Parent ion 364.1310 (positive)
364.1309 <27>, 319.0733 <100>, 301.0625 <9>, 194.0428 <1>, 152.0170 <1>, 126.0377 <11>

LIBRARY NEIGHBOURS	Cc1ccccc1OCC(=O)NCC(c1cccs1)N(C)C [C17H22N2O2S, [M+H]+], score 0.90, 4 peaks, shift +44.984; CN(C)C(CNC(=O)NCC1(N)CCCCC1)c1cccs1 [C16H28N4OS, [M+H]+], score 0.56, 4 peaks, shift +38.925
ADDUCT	[M+H]+
FORMULA	C15H20F3N3O2S
FRAGMENTS	319.0733 C13H14F3N2O2S+; 301.0625 C13H12F3N2OS+; 126.0377 C6H8NS+
SMILES	C(NC(=O)C1CCC(C(F)(F)F)NC1=O)C(c1ccsc1)N(C)C
NAME	N-[2-(dimethylamino)-2-(thiophen-3-yl)ethyl]-2-oxo-6-(trifluoromethyl)piperidine-3-carboxamide
INSTRUMENT	Bruker timsTOF Pro 2
COLLISION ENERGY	20 eV
CCS	178.5
